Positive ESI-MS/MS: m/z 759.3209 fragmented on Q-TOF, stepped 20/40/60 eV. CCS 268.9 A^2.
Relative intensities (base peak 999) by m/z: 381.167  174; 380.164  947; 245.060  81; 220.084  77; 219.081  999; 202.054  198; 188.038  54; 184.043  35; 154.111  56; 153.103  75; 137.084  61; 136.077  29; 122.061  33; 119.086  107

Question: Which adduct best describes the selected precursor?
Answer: [2M+H]+
Question: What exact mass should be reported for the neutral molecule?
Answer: 379.1566
Question: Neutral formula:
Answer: C18H25N3O4S
Question: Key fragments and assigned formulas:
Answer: 202.054 C8H12NO3S+, 188.038 C7H10NO3S+, 184.043 C8H10NO2S+, 153.103 C8H13N2O+, 122.061 C7H8NO+, 119.086 C9H11+
Question: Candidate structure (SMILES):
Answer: CCc1cccc(CNC(=O)N2CC3(C2)C(C(=O)NC)CCS3(=O)=O)c1
